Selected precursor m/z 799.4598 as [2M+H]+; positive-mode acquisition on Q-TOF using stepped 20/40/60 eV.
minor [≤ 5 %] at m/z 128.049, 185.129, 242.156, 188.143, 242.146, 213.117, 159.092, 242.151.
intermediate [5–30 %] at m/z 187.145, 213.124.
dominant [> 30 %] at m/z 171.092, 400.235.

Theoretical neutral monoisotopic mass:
399.2270
Which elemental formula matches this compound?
C21H29N5O3
What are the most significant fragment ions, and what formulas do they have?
400.235 C21H30N5O3+; 213.124 C10H17N2O3+; 187.145 C9H19N2O2+; 171.092 C11H11N2+
Ring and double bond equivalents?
10
Identify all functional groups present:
amide, alcohol, urea, benzene ring, piperidine, pyrazole
Report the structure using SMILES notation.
Cc1nn(-c2ccccc2)cc1CNC(=O)N1CCCC(O)(CC(=O)N(C)C)C1
